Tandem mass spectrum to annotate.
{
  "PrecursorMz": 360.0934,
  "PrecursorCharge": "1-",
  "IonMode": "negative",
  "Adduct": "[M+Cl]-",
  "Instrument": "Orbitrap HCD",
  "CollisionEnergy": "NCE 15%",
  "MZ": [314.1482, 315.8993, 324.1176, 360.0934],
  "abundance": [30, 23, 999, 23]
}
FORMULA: C18H19N3OS
GROUPS: benzene ring, thiophene, pyrimidine
SMILES: c12nc(NCc3ccccc3)n(C)c(=O)c1c1c(s2)CCCC1
